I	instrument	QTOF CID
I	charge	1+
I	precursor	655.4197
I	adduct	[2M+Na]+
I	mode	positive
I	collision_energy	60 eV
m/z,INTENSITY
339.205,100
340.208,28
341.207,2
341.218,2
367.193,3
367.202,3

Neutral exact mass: 316.2151
Elemental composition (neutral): C19H28N2O2
Annotate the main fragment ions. 339.205 C19H28N2NaO2+
Calc. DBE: 7
